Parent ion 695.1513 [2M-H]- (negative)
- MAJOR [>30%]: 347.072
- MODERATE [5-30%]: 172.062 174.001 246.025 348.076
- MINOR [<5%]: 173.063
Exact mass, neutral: 348.0791. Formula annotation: C13H17FN2O6S. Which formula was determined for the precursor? C26H33F2N4O12S2-. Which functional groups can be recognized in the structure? carboxylic acid, amide, alcohol, sulfonamide, benzene ring, aryl fluoride. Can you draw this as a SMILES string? CC(O)(CNC(=O)CCNS(=O)(=O)c1ccc(F)cc1)C(=O)O. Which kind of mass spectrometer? Bruker timsTOF Pro 2. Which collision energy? 40 eV. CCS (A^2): 236.1.
